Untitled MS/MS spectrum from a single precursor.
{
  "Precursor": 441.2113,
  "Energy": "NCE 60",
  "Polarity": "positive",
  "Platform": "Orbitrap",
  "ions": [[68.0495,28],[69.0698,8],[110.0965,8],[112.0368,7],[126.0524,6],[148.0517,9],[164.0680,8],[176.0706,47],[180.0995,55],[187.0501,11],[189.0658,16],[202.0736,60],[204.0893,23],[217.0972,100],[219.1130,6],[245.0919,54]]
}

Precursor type [M+H]+; M(neutral) = 441.2113 - 1.0073 = 440.2040 Da.
Of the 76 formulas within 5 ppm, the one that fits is C21H27F3N4O3 (+1.1 ppm, RDBE 9).
Which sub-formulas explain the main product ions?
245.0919 C13H13N2O3+, loss of C8H15F3N2
217.0972 C12H13N2O2+, loss of C9H15F3N2O
204.0893 C11H12N2O2+, loss of C10H16F3N2O
202.0736 C11H10N2O2+, loss of C10H18F3N2O
180.0995 C8H13F3N+, loss of C13H15N3O3
164.0680 C7H9F3N+, loss of C14H19N3O3
68.0495 C4H6N+, loss of C17H22F3N3O3
The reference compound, COc1ccc(OC)c(-c2cc(C(=O)NCC3CCN(CC(F)(F)F)CC3)n(C)n2)c1, has the formula C21H27F3N4O3.
